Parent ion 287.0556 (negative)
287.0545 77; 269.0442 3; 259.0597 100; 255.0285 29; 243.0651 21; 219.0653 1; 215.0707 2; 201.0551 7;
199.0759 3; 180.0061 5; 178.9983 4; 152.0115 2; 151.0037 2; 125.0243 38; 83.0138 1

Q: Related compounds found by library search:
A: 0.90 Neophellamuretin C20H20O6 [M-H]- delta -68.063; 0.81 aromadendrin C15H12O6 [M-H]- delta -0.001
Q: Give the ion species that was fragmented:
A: [M-H]-
Q: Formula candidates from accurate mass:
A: C15H12O6 (-1.8 ppm), C10H12F4O5 (+2.7 ppm), C8H12N6O4S (-4.2 ppm), C13H12ClF3N2 (-4.3 ppm); 27 CHNOPSFCl formulas within 5 ppm
Q: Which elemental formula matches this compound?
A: C15H12O6
Q: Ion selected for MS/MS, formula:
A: C15H11O6-
Q: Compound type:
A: Phenylpropanoids and polyketides > Aurone flavonoids > Auronols
Q: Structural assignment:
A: O=C1c2c(O)cc(O)cc2OC1(O)Cc1ccc(O)cc1
Q: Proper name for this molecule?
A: Maesopsin
Q: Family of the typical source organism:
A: Rhamnaceae
Q: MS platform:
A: Orbitrap ID-X
Q: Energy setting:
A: 20% (normalized)
